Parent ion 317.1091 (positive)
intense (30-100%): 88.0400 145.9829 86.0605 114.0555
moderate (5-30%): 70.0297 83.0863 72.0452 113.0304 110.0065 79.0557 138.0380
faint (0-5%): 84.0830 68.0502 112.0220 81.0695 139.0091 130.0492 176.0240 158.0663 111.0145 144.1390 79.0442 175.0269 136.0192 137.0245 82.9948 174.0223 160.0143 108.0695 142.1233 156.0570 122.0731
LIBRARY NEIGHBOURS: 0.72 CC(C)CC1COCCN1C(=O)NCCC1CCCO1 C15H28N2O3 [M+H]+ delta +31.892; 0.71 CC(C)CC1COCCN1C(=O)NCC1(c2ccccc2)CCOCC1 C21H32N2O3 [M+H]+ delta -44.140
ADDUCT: [M+H]+
NEUTRAL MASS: 316.1012
FORMULA: C14H21ClN2O2S
FRAGMENTS: 145.9829 C5H5ClNS+; 114.0555 C5H8NO2+; 113.0304 C5H7NS+; 88.0400 C3H6NO2+; 86.0605 C4H8NO+; 83.0863 C6H11+; 72.0452 C3H6NO+; 70.0297 C3H4NO+
RDBE: 5
SMILES: C1OCCN(C(=O)Nc2c(C)csc2Cl)C1CC(C)C
INSTRUMENT: Bruker timsTOF Pro 2
COLLISION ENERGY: 60 eV
CCS: 170.5
